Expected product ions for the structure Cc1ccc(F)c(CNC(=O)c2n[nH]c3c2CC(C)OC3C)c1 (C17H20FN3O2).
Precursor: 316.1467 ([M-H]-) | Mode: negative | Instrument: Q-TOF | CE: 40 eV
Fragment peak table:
BEGIN PEAKS
107.0610; I=100 C6H7N2-
109.0442; I=14 C7H6F-
132.0565; I=12 C7H6N3-
144.0812; I=16
199.0870; I=9
225.1037; I=13 C14H13N2O-
252.1133; I=30 C15H14N3O-
272.1154; I=5
END PEAKS
